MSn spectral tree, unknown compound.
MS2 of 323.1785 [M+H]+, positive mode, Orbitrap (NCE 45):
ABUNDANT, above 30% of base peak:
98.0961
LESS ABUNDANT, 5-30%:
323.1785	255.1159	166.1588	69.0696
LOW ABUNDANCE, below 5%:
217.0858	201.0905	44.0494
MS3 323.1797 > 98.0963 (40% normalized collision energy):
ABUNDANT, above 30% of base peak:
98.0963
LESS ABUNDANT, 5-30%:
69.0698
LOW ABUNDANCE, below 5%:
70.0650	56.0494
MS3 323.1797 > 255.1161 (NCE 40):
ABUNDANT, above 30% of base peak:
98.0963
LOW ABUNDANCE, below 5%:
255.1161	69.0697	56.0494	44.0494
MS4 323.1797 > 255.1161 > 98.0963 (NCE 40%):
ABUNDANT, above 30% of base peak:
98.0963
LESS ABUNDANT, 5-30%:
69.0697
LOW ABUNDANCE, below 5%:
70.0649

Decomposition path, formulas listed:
C17H27N2O2S+ -(C11H15NO2S)-> C6H12N+
C17H27N2O2S+ -(C5H8)-> C12H19N2O2S+ -(C6H7NO2S)-> C6H12N+
Q: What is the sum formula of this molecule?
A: C17H26N2O2S
Q: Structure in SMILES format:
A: O=S(=O)(NCC1CCN(C2CCCC2)CC1)c1ccccc1
